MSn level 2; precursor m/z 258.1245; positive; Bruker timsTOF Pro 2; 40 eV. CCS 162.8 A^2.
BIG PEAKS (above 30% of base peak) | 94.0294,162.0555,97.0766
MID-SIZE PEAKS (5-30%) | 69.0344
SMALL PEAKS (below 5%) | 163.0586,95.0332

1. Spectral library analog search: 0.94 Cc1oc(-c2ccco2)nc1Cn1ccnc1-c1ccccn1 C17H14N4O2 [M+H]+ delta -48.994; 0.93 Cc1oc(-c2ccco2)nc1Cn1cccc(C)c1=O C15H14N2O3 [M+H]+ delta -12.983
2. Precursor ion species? [M+H]+
3. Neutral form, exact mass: 257.1164
4. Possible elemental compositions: C9H18F3N3S (-0.5 ppm), C14H15N3O2 (+3.1 ppm), C8H17F2N3O4 (-5.8 ppm), C10H21ClFNO3 (-8.5 ppm); 16 CHNOPSFCl formulas within 10 ppm
5. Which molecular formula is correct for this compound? C14H15N3O2
6. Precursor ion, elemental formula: C14H16N3O2+
7. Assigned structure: Cc1ncn(Cc2nc(-c3ccco3)oc2C)c1C
8. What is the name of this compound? 4-[(4,5-dimethyl-1H-imidazol-1-yl)methyl]-2-(furan-2-yl)-5-methyl-1,3-oxazole
